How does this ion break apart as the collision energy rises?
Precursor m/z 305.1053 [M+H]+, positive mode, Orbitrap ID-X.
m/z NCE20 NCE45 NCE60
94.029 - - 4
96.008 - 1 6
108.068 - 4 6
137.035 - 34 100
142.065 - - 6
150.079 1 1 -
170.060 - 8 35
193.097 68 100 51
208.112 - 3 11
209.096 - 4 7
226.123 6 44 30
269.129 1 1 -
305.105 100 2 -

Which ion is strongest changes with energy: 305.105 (C16H18ClN2O2+) at the low end, 137.035 (C6H5N2O2+) at the high end.
Q: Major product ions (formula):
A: 226.123 C15H16NO+; 208.112 C15H14N+; 193.097 C10H13N2O2+; 170.060 C11H8NO+; 137.035 C6H5N2O2+
Q: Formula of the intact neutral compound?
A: C16H17ClN2O2
Q: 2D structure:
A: CC1(C)CC(=O)C2=C(C1)NC(=O)NC2c1ccccc1Cl
Q: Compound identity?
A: 4-(2-chlorophenyl)-7,7-dimethyl-4,6,7,8-tetrahydroquinazoline-2,5(1H,3H)-dione
